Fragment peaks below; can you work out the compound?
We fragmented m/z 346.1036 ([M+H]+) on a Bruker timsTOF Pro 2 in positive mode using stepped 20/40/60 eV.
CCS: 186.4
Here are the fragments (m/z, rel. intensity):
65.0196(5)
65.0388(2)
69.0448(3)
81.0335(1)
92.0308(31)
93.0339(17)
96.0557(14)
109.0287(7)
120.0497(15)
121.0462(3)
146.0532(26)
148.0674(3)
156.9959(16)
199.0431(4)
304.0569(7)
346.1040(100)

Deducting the [M+H]+ adduct from the precursor gives 346.1036 - 1.0073 = 345.0963 Da.
Mass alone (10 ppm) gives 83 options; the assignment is C14H17F2N3O3S, error +1.3 ppm, RDBE 7.
Diagnostic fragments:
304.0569 C11H12F2N3O3S+, loss of propene (C3H6)
156.9959 C6H5O3S+, loss of C8H13F2N3
146.0532 C5H6F2N3+, loss of C9H12O3S
96.0557 C4H6N3+, loss of C10H12F2O3S
93.0339 C6H5O+, loss of C8H13F2N3O2S
Likely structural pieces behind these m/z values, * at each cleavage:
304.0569 *Oc1ccc(S(=O)(=O)Nc2cnn(CC(F)F)c2)cc1
156.9959 *Oc1ccc(S(*)(=O)=O)cc1
146.0532 *Nc1cnn(CC(F)F)c1
96.0557 *Cn1cc(N*)cn1
Result: N-[1-(2,2-difluoroethyl)-1H-pyrazol-4-yl]-4-(propan-2-yloxy)benzene-1-sulfonamide | C14H17F2N3O3S | CC(C)Oc1ccc(S(=O)(=O)Nc2cnn(CC(F)F)c2)cc1
